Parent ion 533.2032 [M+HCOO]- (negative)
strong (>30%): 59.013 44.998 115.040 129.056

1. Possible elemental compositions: C30H33ClN2S (-0.6 ppm), C26H32O9 (+0.7 ppm), C20H42ClN2O3PS2 (-2.7 ppm), C20H33F4N2O5P (-2.7 ppm), C22H37ClF3O4P (-4.1 ppm); 138 CHNOPSFCl formulas within 5 ppm
2. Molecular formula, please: C26H32O9
3. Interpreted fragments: 115.040 C5H7O3-, 59.013 C2H3O2-, 44.998 CHO2-
4. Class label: Triterpenoids
5. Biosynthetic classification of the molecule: Terpenoids; Triterpenoids
6. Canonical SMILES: CC1(C)OC(=O)CC(O)C2(C)C1CC(=O)C1(C)C2C(O)CC2(C)C(c3ccoc3)OC(=O)C3OC321
7. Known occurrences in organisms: Clausena excavata
8. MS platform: Orbitrap ID-X
9. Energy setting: NCE 60
